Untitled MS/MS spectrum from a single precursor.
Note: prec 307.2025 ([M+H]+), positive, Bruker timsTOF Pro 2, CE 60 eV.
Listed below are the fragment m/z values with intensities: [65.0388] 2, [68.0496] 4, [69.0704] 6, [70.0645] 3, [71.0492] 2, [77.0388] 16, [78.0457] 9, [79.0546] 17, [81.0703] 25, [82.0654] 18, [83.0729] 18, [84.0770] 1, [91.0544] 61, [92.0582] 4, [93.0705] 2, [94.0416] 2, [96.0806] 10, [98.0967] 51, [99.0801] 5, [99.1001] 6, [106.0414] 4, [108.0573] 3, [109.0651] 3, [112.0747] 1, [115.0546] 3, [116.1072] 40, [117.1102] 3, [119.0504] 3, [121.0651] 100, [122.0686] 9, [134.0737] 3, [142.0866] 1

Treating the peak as [M+H]+ leaves a neutral of 307.2025 - 1.0073 = 306.1952 Da.
My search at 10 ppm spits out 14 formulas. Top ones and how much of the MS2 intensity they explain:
C17H26N2O3 +2.9 ppm, 90%
C15H23FN6 -5.2 ppm, 51%
C11H27N6O2P +6.2 ppm, 47%
C10H23FN8O2 +7.9 ppm, 48%
C17H26N2O3 accounts for m/z 142.0866 as C7H12NO2+, something the runner-up C15H23FN6 cannot do.
C17H26N2O3 (+2.9 ppm, RDBE 6) gives the best fit to the product ions.
Working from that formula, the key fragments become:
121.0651 C8H9O+, loss of C9H18N2O2
116.1072 C6H14NO+, loss of C11H13NO2
98.0967 C6H12N+, loss of C11H15NO3
91.0544 C7H7+, loss of C10H20N2O3; benzyl/tropylium
81.0703 C6H9+, loss of C11H18N2O3
Assigned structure C(=O)(NC(C)Cc1cccc(OC)c1)N1CCC(C)C1CO; molecular formula C17H26N2O3.
